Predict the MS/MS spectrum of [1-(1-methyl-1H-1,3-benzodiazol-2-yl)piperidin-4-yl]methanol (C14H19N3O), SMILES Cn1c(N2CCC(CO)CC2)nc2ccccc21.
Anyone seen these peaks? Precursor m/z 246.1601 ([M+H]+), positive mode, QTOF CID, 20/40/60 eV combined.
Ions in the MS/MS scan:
strong (>30%): 246.161
medium (5-30%): 119.061 131.061 132.068 133.067 146.073 148.087 160.088
weak (<5%): 92.050 118.053 145.076 172.088 174.103 200.119
CCS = 157.9
